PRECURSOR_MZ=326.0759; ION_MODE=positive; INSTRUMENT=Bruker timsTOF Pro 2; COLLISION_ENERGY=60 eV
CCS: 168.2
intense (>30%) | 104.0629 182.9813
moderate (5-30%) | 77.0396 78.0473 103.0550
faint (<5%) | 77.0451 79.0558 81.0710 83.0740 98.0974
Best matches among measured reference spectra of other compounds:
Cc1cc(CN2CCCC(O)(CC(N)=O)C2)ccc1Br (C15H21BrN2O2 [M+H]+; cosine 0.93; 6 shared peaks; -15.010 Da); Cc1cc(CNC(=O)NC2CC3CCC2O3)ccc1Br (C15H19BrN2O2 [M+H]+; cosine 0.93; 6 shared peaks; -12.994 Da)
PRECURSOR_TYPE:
[M+H]+
Write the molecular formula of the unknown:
C15H20BrNO2
Report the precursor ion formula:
C15H21BrNO2+
What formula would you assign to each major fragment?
182.9813 C8H8Br+, 104.0629 C8H8+, 103.0550 C8H7+, 78.0473 C6H6+, 77.0396 C6H5+
Which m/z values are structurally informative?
77.0396 = phenyl
Functional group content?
amide, alcohol, benzene ring, pyrrolidine, aryl bromide
Structure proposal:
Cc1c(Br)cccc1CC(=O)N1CCC(O)C1(C)C
